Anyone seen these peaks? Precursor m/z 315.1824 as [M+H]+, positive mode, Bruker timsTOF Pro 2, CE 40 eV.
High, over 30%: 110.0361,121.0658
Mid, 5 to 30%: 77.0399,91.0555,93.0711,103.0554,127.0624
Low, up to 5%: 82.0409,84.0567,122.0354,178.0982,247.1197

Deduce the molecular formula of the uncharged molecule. C17H22N4O2. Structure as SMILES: CC(NC(=O)Nc1cnn(C(C)C2CC2)c1)c1cccc(O)c1.
